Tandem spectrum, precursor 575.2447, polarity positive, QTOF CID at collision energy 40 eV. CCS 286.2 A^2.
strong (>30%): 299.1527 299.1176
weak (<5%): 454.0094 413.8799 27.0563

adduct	[2M+Na]+
formula	C15H17FN2O2
